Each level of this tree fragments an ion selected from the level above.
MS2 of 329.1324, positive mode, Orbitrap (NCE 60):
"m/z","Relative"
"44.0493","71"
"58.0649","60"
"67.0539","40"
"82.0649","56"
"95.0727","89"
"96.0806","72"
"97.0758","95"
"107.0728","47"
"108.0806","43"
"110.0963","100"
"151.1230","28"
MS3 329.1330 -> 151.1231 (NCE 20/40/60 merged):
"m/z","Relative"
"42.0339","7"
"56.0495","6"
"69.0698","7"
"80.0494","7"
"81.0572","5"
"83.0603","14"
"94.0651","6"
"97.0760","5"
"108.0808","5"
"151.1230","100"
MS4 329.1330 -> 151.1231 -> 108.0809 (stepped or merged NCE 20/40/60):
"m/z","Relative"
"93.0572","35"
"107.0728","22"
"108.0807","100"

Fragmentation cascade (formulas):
C15H22FN2O3S+ -(C6H7FO3S)-> C9H15N2+ -(C2H5N)-> C7H10N+
- What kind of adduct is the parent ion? [M+H]+
- Molecular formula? C15H21FN2O3S
- In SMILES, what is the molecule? O=S(=O)(c1cccc(F)c1)N1CCN(CC(O)C2CC2)CC1
